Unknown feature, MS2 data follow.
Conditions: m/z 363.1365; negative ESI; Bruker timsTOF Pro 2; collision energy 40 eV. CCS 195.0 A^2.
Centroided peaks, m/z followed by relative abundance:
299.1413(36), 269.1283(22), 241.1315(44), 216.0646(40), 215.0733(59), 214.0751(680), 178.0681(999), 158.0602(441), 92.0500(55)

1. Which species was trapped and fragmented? [M-H]-
2. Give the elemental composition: C18H21FN2O5
3. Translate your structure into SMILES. C1CC(N(CC(=O)O)C(=O)c2cc(N3CCCC3=O)ccc2F)CCO1
4. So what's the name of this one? 2-{1-[2-fluoro-5-(2-oxopyrrolidin-1-yl)phenyl]-N-(oxan-4-yl)formamido}acetic acid
